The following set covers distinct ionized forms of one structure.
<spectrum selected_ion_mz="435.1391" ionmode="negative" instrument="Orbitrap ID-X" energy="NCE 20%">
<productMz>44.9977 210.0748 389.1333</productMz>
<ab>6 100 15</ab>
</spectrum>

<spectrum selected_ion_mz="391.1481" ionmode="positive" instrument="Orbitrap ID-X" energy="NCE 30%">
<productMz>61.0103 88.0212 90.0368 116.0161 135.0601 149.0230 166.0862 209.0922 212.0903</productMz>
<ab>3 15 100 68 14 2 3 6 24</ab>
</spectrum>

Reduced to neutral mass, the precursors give 390.1409 from 435.1391 as [M+HCOO]-; 390.1408 from 391.1481 as [M+H]+.
FORMULA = C20H23FN2O3S
FRAGMENTS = from the [M+HCOO]- precursor, 389.1333 C20H22FN2O3S-
SMILES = COc1ccc(NC(=O)N2CCSC(c3ccccc3F)CC2)cc1OC
